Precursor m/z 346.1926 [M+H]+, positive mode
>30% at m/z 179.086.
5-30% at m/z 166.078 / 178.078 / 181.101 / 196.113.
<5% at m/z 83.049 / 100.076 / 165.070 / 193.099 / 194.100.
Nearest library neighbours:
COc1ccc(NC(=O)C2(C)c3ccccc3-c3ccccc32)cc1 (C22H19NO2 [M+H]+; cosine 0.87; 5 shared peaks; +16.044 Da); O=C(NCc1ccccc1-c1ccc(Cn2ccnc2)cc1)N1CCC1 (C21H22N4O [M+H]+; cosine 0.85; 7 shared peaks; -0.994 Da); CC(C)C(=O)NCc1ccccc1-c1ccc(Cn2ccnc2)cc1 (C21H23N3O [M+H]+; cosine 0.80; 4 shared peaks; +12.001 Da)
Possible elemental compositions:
C22H23N3O (+3.5 ppm), C12H29F2N5S2 (+6.0 ppm), C15H20FN9 (+8.0 ppm), C16H28ClN3O3 (+9.9 ppm); 36 CHNOPSFCl formulas within 10 ppm
Elemental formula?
C22H23N3O
Fragmentation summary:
196.113 C14H14N+, 181.101 C14H13+, 179.086 C14H11+, 178.078 C14H10+, 166.078 C13H10+
Present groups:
amide; benzene ring; imidazole
Any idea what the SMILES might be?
O=C(NCc1ccccc1-c1ccc(Cn2ccnc2)cc1)C1CCC1
Instrument:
Bruker timsTOF Pro 2
Which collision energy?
40 eV
Collision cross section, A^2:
182.1
